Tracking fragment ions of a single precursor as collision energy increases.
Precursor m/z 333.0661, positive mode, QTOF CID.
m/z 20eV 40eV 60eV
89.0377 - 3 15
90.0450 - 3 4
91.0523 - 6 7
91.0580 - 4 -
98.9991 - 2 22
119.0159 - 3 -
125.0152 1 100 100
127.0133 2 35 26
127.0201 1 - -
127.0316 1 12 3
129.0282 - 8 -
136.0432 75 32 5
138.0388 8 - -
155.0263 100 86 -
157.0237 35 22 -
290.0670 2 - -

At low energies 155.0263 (C8H8ClO+) dominates the spectrum; 125.0152 (C7H6Cl+) does so at high energies.
Q: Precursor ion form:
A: [M+H]+
Q: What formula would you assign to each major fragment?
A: 155.0263 C8H8ClO+; 136.0432 C4H10NO2S+; 127.0316 C7H8Cl+; 125.0152 C7H6Cl+; 98.9991 C5H4Cl+; 89.0377 C7H5+
Q: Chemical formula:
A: C13H17ClN2O4S
Q: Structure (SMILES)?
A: COc1ccc(Cl)cc1CNC(=O)NC1CCS(=O)(=O)C1
Q: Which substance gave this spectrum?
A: 1-[(5-chloro-2-methoxyphenyl)methyl]-3-(1,1-dioxo-1lambda6-thiolan-3-yl)urea
